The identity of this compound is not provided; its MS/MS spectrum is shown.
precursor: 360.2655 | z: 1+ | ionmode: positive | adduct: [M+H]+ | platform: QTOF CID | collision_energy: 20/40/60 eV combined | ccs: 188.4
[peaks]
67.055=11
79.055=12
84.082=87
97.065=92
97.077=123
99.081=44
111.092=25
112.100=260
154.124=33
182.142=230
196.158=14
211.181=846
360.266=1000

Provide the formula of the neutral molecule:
C21H33N3O2
Annotated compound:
N-(2-ethylphenyl)-2-{4-[(oxan-4-yl)methyl]piperazin-1-yl}propanamide
Structure, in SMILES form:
CCc1ccccc1NC(=O)C(C)N1CCN(CC2CCOCC2)CC1
